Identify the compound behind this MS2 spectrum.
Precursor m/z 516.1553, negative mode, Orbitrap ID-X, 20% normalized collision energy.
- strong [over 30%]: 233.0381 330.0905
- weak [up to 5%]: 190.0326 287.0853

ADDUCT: [M-H]-
FORMULA: C23H27N5O7S
CLASS: Carboxylic acids and derivatives / Amino acids, peptides, and analogues
NAME: piperacillin
SMILES: CCN1CCN(C(=O)NC(C(=O)NC2C(=O)N3C2SC(C)(C)C3C(=O)O)c2ccccc2)C(=O)C1=O
